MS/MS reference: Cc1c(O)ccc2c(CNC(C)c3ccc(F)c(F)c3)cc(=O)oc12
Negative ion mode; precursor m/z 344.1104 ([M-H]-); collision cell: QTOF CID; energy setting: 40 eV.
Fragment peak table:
[146.038|0.34[C9H6O2-] 160.053|0.69[C10H8O2-] 174.032|0.21[C10H6O3-] 175.040|0.15[C10H7O3-] 188.048|0.88[C11H8O3-] 189.056|1.00[C11H9O3-] 202.051|0.65[C11H8NO3-] 344.112|0.35[C19H16F2NO3-]]
